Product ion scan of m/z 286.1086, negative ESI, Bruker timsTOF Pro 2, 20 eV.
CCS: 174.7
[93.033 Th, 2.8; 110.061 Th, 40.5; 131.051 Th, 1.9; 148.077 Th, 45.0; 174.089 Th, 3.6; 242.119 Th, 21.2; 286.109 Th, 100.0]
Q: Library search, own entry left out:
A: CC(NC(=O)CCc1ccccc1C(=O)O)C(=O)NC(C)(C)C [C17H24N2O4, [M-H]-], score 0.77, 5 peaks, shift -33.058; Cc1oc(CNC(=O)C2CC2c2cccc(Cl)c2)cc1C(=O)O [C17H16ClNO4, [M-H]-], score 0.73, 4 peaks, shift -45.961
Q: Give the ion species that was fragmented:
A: [M-H]-
Q: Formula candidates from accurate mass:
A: C16H17NO4 (+0.4 ppm), C17H18FNS (+5.1 ppm), C9H14FN7O3 (+5.8 ppm), C8H22ClN5O2S (-8.3 ppm); 30 CHNOPSFCl formulas within 10 ppm
Q: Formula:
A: C16H17NO4
Q: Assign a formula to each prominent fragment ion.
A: 242.119 C15H16NO2-, 148.077 C9H10NO-, 110.061 C6H8NO-
Q: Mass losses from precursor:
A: CO2 (carbon dioxide) to 242.119
Q: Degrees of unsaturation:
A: 9
Q: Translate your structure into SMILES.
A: CC(NC(=O)CCc1ccc(C(=O)O)cc1)c1ccco1
Q: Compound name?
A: 4-(2-{[1-(furan-2-yl)ethyl]carbamoyl}ethyl)benzoic acid
